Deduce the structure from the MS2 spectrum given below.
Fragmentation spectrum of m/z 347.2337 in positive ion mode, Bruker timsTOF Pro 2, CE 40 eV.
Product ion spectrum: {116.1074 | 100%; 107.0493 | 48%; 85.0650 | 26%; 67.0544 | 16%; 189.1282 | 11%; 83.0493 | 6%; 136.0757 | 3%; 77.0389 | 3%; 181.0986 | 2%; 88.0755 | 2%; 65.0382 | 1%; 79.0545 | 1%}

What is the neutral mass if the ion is [M+H]+? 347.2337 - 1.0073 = 346.2264 Da.
Accurate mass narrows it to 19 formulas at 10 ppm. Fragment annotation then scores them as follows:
C13H30N8OS +0.3 ppm, 95%
C20H30N2O3 +2.3 ppm, 100%
C14H31N6O2P +5.2 ppm, 95%
C13H27FN8O2 +6.7 ppm, 95%
Top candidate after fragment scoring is C20H30N2O3 at +2.3 ppm with RDBE 7.
Sub-formulas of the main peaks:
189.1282 C13H17O+, loss of C7H14N2O2
136.0757 C8H10NO+, loss of C12H21NO2
116.1074 C6H14NO+, loss of C14H17NO2
107.0493 C7H7O+, loss of C13H24N2O2
85.0650 C5H9O+, loss of C15H22N2O2
83.0493 C5H7O+, loss of C15H24N2O2
67.0544 C5H7+, loss of C15H24N2O3
Fragmentation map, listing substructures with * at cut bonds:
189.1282 *Cc1cccc(OC2CCCCC2)c1
136.0757 *C(=O)NCc1cccc(*)c1
116.1074 *N(C)C1CCOCC1
107.0493 *Cc1cccc(O*)c1
The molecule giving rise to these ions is CN(C(=O)NCc1cccc(OC2CCCCC2)c1)C1CCOCC1 (C20H30N2O3).
